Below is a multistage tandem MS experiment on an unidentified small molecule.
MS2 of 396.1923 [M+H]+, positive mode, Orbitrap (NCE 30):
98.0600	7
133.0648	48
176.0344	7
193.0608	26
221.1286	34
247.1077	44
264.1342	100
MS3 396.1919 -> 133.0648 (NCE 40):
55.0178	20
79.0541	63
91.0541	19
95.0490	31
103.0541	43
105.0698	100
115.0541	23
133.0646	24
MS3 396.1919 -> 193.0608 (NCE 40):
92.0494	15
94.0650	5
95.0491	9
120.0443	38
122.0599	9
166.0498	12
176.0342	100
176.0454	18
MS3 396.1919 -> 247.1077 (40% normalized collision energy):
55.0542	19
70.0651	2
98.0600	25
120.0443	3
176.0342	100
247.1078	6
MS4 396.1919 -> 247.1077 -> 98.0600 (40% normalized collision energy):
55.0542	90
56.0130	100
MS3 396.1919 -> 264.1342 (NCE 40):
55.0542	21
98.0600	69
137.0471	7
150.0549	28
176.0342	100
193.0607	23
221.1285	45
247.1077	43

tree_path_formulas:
C22H26N3O4+ -(C13H17N3O3)-> C9H9O+
C22H26N3O4+ -(C13H17NO)-> C9H9N2O3+
C22H26N3O4+ -(C9H11NO)-> C13H15N2O3+ -(C8H7NO2)-> C5H8NO+
C22H26N3O4+ -(C9H8O)-> C13H18N3O3+
1. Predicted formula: C22H25N3O4
2. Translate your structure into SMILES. COc1ccc(C(=O)N2CCCC2)cc1NC(=O)NC1c2ccccc2CC1O
